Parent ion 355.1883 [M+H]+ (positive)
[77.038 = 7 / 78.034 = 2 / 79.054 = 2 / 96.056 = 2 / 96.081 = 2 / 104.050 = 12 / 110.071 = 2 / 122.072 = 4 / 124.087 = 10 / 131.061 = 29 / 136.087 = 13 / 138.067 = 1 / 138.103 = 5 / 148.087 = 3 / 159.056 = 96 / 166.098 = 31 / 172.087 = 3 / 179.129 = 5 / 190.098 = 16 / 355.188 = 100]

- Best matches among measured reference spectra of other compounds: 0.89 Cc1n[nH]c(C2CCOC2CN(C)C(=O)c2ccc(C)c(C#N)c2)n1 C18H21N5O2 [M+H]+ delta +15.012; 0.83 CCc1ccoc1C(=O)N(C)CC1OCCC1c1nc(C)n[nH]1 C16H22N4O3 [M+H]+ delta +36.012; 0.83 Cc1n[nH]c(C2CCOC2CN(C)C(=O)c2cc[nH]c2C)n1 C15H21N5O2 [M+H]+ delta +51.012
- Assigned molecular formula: C18H22N6O2
- Annotate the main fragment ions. 190.098 C10H12N3O+, 166.098 C8H12N3O+, 159.056 C9H7N2O+, 136.087 C7H10N3+, 131.061 C8H7N2+
- Structure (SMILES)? Cc1ccn2cc(C(=O)N(C)CC3OCCC3c3nc(C)n[nH]3)nc2c1
- Which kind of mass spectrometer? Bruker timsTOF Pro 2
- Collision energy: stepped 20/40/60 eV
- CCS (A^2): 181.9
